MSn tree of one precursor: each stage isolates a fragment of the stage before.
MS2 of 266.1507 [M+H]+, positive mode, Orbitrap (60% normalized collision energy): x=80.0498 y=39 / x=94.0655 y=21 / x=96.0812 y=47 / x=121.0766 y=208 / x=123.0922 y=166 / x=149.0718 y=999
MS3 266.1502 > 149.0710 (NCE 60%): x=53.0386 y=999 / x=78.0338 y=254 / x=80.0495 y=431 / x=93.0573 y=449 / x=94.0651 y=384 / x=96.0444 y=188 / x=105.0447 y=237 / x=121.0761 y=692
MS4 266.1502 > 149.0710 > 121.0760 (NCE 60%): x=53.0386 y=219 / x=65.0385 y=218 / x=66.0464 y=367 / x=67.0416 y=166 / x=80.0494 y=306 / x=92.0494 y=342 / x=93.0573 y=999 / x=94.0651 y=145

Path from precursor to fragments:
C13H20N3O3+ -(C5H11NO2)-> C8H9N2O+ -(CO)-> C7H9N2+
Candidate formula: C13H19N3O3
Predicted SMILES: C(O)C1(NC(=O)Nc2ccc(C)nc2C)CCOC1
